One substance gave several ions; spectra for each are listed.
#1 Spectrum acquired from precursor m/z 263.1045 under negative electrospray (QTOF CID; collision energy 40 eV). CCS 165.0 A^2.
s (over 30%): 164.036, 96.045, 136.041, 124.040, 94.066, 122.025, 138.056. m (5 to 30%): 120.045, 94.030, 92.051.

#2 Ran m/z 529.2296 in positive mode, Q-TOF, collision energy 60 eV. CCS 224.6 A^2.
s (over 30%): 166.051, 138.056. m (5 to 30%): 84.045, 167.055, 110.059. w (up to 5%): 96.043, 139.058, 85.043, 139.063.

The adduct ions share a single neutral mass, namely 264.1118 from 263.1045 as [M-H]-, 264.1112 from 529.2296 as [2M+H]+.
FORMULA	C13H16N2O4
FRAGMENTS	from the [M-H]- precursor, 164.036 C8H6NO3-; 136.041 C7H6NO2-; 124.040 C6H6NO2-; 96.045 C5H6NO-; 94.066 C6H8N-
NAME	2-(4-hydroxy-6-methyl-2-oxo-1,2-dihydropyridin-1-yl)-N-[(1R,5S,6R)-3-oxabicyclo[3.1.0]hexan-6-yl]acetamide
SMILES	Cc1cc(O)cc(=O)n1CC(=O)NC1C2COCC21
